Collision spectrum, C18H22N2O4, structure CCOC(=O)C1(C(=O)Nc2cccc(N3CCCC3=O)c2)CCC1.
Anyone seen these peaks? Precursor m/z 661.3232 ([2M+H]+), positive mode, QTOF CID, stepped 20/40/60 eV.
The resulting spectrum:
**>30%** 99.044, 285.124, 331.166
**5-30%** 127.075, 155.071, 203.082, 257.092, 313.155
CCS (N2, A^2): 252.4
